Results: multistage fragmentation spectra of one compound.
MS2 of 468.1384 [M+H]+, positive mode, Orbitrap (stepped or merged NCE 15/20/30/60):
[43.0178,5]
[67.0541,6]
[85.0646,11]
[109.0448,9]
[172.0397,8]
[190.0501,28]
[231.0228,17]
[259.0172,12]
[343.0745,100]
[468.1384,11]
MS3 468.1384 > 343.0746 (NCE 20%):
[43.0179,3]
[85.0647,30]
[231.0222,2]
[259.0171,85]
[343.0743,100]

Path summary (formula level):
C24H23FN3O4S+ -(C7H8FN)-> C17H15N2O4S+
Molecular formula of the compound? C24H22FN3O4S
Report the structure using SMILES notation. O=C(CSc1nc2c(oc3ccccc32)c(=O)n1CC1CCCO1)NCc1ccc(F)cc1
